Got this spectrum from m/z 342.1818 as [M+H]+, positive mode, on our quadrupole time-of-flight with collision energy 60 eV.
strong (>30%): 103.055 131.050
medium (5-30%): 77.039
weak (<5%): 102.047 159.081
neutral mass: 341.1739
formula: C19H23N3O3
rdbe: 10
groups: amide, benzene ring, morpholine
smiles: Cc1noc(C2C(C)OCCN2C(=O)c2ccc(C3CCC3)cc2)n1
